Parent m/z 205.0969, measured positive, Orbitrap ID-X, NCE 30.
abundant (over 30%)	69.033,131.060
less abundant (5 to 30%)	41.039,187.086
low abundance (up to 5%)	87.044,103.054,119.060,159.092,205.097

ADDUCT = [M+H]+
FORMULA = C11H12N2O2
FRAGMENTS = 187.086 C11H11N2O+, 159.092 C10H11N2+, 131.060 C8H7N2+, 69.033 C4H5O+, 41.039 C3H5+
NAME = 3-(1H-indazol-1-yl)-2-methylpropanoic acid
SMILES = CC(Cn1ncc2ccccc21)C(=O)O
